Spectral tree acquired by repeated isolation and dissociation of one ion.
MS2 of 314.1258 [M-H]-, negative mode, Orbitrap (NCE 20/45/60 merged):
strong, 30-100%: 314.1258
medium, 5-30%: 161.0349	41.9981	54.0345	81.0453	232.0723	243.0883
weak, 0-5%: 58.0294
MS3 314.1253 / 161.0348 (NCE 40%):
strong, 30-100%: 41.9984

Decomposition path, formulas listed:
C15H16N5O3-, minus C7H11N3O gives C8H5N2O2-
{"formula": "C15H17N5O3", "smiles": "Cn1nccc1C(=O)Nc1ccc(C(=O)NCCC(N)=O)cc1"}
